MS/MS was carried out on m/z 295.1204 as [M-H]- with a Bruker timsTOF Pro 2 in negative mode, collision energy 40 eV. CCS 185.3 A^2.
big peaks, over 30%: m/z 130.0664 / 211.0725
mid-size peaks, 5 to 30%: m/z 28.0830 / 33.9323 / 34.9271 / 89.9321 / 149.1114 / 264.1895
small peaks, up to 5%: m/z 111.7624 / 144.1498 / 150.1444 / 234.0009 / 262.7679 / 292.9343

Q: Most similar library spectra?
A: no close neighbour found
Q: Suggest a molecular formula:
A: C16H16N4O2
Q: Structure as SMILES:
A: Cc1ccc2cc(C(=O)NCc3nnc(C4CC4)o3)[nH]c2c1
